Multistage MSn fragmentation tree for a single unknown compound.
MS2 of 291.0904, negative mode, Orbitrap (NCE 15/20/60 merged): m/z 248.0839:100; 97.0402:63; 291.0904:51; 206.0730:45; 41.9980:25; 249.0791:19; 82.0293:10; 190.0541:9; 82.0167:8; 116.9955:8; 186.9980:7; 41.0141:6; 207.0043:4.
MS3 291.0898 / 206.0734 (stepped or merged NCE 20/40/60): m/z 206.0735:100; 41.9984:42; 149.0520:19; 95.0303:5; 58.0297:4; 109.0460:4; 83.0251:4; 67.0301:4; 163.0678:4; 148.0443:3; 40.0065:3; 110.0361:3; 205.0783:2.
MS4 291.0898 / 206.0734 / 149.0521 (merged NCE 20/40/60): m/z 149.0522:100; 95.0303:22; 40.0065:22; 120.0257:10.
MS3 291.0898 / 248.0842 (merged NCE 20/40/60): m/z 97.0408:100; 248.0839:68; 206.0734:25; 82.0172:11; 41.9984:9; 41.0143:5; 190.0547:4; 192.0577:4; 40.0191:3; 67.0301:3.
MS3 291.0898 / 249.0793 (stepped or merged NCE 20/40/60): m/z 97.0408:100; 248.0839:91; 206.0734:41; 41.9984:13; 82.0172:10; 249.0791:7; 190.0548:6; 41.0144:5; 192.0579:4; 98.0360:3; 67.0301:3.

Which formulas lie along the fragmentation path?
C13H12FN4O3-, minus C3H3NO2 gives C10H9FN3O-, minus C2H3NO gives C8H6FN2-
C13H12FN4O3-, minus CHNO gives C12H11FN3O2-
C13H12FN4O3-, minus C2H2O gives C11H10FN4O2-
adduct	[M-H]-
formula	C13H13FN4O3
smiles	Cc1cc(NC(=O)CNc2ccc(F)c(C(N)=O)c2)no1
name	2-fluoro-5-({[(5-methyl-1,2-oxazol-3-yl)carbamoyl]methyl}amino)benzamide
